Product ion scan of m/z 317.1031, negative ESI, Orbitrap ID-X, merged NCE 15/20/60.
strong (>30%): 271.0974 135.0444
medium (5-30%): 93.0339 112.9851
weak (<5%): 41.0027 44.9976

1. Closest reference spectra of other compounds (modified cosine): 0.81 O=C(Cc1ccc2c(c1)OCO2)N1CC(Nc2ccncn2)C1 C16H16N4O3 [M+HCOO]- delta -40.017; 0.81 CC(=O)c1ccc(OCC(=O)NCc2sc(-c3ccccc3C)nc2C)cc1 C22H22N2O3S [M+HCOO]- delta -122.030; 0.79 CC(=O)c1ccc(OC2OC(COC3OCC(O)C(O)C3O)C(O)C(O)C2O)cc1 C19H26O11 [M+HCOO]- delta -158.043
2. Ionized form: [M+HCOO]-
3. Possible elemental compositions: C16H16O4 (+0.1 ppm), C9H16N6O2S (-2.4 ppm), C11H19F3O2S (-3.3 ppm), C7H10F2N10 (-3.3 ppm), C10H17N4O3P (+3.9 ppm); 16 CHNOPSFCl formulas within 5 ppm
4. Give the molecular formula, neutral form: C16H16O4
5. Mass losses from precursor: CH2O2 (formic acid from the adduct) to 271.0974
6. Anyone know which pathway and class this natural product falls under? Shikimates and Phenylpropanoids > Flavonoids
7. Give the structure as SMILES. O=C(CCc1ccc(O)cc1OC)c1ccc(O)cc1
8. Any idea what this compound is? Loureirin C
